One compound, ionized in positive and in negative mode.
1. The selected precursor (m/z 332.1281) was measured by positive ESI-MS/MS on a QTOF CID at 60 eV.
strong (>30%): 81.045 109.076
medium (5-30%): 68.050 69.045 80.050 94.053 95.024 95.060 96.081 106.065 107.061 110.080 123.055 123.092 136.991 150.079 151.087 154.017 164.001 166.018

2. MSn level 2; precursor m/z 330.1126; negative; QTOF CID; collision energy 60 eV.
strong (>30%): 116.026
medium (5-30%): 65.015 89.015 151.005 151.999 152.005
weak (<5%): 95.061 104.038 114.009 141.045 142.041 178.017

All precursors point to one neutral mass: 331.1208 from 332.1281 as [M+H]+, 331.1199 from 330.1126 as [M-H]-.
formula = C16H18ClN5O
fragments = from the [M-H]- precursor, 151.005 C7H4ClN2-, 142.041 C8H4N3-, 116.026 C6H2N3-, 65.015 C3HN2-
smiles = C1COC(c2cnn(CC)c2)C(Nc2ncc(C#N)cc2Cl)C1
